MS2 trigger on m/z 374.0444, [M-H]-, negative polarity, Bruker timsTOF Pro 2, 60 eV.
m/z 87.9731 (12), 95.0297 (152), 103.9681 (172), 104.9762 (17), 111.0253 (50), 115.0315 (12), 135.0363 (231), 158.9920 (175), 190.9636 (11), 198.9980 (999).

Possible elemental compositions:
C11H13F4N3O5S (+1.3 ppm), C17H14FN3O2S2 (+1.4 ppm), C24H9NO4 (-3.9 ppm), C20H13N3OS2 (+4.5 ppm), C25H7F2NO (+5.6 ppm); 160 CHNOPSFCl formulas within 10 ppm
What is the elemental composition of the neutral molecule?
C17H14FN3O2S2
Fragmentation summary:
158.9920 C6H4FO2S-, 95.0297 C6H4F-
Structure, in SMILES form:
O=S(=O)(Nc1nnc(C2(c3ccccc3)CC2)s1)c1ccc(F)cc1
What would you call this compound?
4-fluoro-N-[5-(1-phenylcyclopropyl)-1,3,4-thiadiazol-2-yl]benzene-1-sulfonamide
